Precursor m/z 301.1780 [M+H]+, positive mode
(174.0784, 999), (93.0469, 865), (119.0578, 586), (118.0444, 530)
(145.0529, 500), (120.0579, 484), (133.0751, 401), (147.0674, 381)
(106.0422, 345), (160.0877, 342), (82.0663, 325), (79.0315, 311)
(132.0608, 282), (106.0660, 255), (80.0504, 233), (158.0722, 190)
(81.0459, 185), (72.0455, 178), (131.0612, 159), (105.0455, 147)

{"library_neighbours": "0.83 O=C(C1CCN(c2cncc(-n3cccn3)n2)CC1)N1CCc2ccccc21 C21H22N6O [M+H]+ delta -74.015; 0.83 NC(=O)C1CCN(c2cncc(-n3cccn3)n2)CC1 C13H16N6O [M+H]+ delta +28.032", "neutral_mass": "300.1699", "formula": "C15H20N6O", "precursor_ion": "C15H21N6O+", "groups": "amide; piperidine; pyrazole", "smiles": "CN(C)C(=O)C1CCN(c2cncc(-n3cccn3)n2)CC1", "instrument": "Bruker timsTOF Pro 2", "collision_energy": "60 eV", "ccs": "172.6"}
